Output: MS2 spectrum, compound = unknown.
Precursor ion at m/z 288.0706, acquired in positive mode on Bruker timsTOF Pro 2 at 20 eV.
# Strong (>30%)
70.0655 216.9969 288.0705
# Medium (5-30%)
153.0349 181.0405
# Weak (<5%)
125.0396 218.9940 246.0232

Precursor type [M+H]+; M(neutral) = 288.0706 - 1.0073 = 287.0633 Da.
Accurate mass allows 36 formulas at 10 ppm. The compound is C12H14FNO4S (+2.0 ppm, 6 rings plus double bonds).
Fragment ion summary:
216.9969 C8H6FO4S+, loss of pyrrolidine (C4H9N)
153.0349 C8H6FO2+, loss of C4H9NO2S
125.0396 C7H6FO+, loss of C5H9NO3S
70.0655 C4H8N+, loss of C8H7FO4S; pyrrolinium (proline/pyrrolidine immonium)
Compound: Cc1cc(F)c(C(=O)O)cc1S(=O)(=O)N1CCCC1; Formula: C12H14FNO4S
